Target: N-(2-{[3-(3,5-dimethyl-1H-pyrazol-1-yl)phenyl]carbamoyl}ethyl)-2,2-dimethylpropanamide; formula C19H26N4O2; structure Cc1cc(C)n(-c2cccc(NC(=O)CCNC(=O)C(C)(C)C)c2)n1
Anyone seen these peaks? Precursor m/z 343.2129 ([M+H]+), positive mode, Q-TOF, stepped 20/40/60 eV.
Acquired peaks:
114.092; I=5 = C6H12NO+ | 130.066; I=2 = C9H8N+ | 132.069; I=7 = C8H8N2+ | 147.090; I=2 | 156.103; I=19 = C8H14NO2+ | 171.092; I=2 = C11H11N2+ | 173.096; I=2 | 188.119; I=100 = C11H14N3+ | 230.130; I=3 = C13H16N3O+ | 242.130; I=13 = C14H16N3O+ | 259.156; I=3 = C14H19N4O+ | 343.214; I=72 = C19H27N4O2+
